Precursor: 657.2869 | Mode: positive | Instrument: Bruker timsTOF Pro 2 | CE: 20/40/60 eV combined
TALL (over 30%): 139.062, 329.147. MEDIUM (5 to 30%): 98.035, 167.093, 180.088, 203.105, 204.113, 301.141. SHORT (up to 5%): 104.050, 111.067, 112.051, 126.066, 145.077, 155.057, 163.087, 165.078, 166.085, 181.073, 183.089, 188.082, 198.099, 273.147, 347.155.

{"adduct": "[2M+H]+", "formula": "C14H16N8O2", "smiles": "CC(C(=O)N(C)Cc1n[nH]c(=O)[nH]1)n1nnc(-c2ccccc2)n1"}
